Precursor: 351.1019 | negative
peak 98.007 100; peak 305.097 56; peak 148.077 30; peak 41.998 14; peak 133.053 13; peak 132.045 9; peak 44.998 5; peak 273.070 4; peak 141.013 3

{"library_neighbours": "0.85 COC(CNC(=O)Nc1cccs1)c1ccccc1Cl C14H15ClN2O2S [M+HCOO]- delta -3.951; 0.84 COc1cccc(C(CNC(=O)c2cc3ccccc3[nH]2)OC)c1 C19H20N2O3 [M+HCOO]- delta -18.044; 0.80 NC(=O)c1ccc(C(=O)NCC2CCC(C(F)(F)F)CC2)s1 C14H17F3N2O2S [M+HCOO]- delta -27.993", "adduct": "[M+HCOO]-", "formula": "C15H18N2O3S", "smiles": "COc1cccc(C(CNC(=O)Nc2cccs2)OC)c1", "instrument": "Orbitrap ID-X, MSn scans merged into one pseudo-MS2", "collision_energy": "NCE 15/20/40/60 merged"}
